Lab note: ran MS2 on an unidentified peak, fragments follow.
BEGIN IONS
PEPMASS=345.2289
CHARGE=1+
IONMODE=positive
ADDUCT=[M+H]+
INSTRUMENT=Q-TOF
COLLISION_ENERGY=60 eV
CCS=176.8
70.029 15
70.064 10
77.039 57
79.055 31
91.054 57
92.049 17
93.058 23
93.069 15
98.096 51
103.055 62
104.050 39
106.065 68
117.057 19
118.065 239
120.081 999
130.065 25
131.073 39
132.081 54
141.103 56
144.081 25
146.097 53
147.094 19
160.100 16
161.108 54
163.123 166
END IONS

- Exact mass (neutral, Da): 344.2212
- PRECURSOR_FORMULA: C19H29N4O2+
- Can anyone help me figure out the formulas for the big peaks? 163.123 C10H15N2+, 120.081 C8H10N+, 118.065 C8H8N+, 106.065 C7H8N+, 103.055 C8H7+
- What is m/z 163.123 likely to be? C10H15N2+
- Loss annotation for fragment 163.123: C9H14N2O2
- Any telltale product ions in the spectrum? 77.039 = phenyl
- Formula: C19H28N4O2
- Sum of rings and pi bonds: 8
- Functional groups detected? amide, aniline nitrogen, urea, benzene ring, piperidine, piperazine
- Elucidated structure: CC(=O)N1CCC(CNC(=O)N2CCN(c3ccccc3)CC2)CC1
